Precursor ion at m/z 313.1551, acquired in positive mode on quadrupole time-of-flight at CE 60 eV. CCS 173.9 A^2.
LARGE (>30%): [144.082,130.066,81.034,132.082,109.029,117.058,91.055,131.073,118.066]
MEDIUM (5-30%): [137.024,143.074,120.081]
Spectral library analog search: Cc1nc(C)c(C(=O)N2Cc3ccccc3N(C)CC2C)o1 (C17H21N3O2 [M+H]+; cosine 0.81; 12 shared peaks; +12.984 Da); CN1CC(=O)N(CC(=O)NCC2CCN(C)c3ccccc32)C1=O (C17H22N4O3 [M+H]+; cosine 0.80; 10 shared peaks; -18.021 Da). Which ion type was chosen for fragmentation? [M+H]+. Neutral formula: C18H20N2O3. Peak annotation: 144.082 C10H10N+, 130.066 C9H8N+, 81.034 C5H5O+. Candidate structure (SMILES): Oc1cc(O)cc(C(=O)NCC2CCN(C)c3ccccc32)c1.
